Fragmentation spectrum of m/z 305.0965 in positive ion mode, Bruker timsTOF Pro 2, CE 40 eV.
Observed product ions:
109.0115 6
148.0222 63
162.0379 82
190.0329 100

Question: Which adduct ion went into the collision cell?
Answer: [M+H]+
Question: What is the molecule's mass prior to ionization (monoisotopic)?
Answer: 304.0882
Question: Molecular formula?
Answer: C15H16N2O3S
Question: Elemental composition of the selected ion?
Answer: C15H17N2O3S+
Question: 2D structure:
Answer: O=C(O)C1CCN(C(=O)CCc2nc3ccccc3s2)C1
